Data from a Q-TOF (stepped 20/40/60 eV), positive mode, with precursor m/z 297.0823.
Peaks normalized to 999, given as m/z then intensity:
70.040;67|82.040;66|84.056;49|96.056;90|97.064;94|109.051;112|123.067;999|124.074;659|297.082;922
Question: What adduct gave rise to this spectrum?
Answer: [M+H]+
Question: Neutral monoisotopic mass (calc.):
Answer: 296.0743
Question: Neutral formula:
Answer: C12H13FN4O2S
Question: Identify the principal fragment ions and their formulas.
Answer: 123.067 C5H7N4+, 109.051 C4H5N4+, 96.056 C4H6N3+, 84.056 C3H6N3+, 82.040 C3H4N3+, 70.040 C2H4N3+
Question: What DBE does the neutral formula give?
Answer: 8
Question: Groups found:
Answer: sulfonamide; benzene ring; aryl fluoride
Question: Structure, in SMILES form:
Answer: Cc1ccc(F)cc1S(=O)(=O)N1CCCn2ncnc21
